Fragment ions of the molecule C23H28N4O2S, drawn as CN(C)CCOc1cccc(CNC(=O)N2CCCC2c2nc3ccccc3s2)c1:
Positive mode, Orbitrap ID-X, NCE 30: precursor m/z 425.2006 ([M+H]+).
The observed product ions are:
70.0651 999 C4H8N+
205.0795 848 C11H13N2S+
136.0216 586 C7H6NS+
221.1286 463 C12H17N2O2+
231.0589 188 C12H11N2OS+
178.1227 74 C11H16NO+
72.0807 34 C4H10N+
